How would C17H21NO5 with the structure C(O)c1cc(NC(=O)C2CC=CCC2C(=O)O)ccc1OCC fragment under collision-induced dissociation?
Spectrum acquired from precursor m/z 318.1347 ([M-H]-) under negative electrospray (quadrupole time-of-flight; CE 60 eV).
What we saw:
134.0245 100 C7H4NO2-
162.0192 92 C8H4NO3-
137.0479 78 C7H7NO2-
135.0322 61 C7H5NO2-
106.0289 28 C6H4NO-
91.0420 23
164.0350 20 C8H6NO3-
118.0297 19 C7H4NO-
78.0342 14 C5H4N-
107.0367 10
242.0814 8 C14H12NO3-
119.0373 7 C7H5NO-
199.0763 6 C13H11O2-
212.0721 6 C13H10NO2-
107.0500 4 C7H7O-
106.0417 4 C7H6O-
